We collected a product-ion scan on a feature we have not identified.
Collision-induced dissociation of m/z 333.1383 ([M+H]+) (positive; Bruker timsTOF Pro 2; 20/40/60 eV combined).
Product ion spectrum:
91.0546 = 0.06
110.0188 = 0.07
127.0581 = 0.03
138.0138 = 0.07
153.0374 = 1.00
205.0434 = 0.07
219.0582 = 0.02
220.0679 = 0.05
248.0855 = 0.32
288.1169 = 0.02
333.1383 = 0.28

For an [M+H]+ ion, the uncharged species has mass 333.1383 - 1.0073 = 332.1310 Da.
The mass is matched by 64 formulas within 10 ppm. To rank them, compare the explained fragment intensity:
C16H20N4O2S +1.0 ppm, 100%
C9H17FN10OS +5.6 ppm, 100%
C11H21ClN8S +3.6 ppm, 97%
C13H21FN4O3S -2.5 ppm, 76%
C14H25N2O3PS -4.0 ppm, 75%
Tied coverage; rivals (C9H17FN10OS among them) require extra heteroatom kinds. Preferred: C16H20N4O2S, +1.0 ppm, RDBE 9.
Given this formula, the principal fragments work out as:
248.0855 C12H14N3OS+, loss of C4H7NO
205.0434 C10H9N2OS+, loss of C6H12N2O
153.0374 C8H9OS+, loss of C8H12N4O
127.0581 C7H11S+, loss of C9H10N4O2
110.0188 C6H6S+, loss of C10H15N4O2
Pieces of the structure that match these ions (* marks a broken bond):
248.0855 *Cn1cc(NC(=O)c2cc(C)c(CC)s2)cn1
153.0374 *C(=O)c1cc(C)c(CC)s1
127.0581 *c1cc(C)c(CC)s1
Confirmed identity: N-{1-[(cyclopropylcarbamoyl)methyl]-1H-pyrazol-4-yl}-5-ethyl-4-methylthiophene-2-carboxamide, C16H20N4O2S, c1(C)cc(C(=O)Nc2cnn(CC(=O)NC3CC3)c2)sc1CC
